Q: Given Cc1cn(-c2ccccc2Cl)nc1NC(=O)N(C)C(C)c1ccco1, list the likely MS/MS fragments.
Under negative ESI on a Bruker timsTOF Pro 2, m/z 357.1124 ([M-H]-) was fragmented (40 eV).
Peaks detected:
ABUNDANT: [124.077]
LESS ABUNDANT: [94.028 / 95.049]
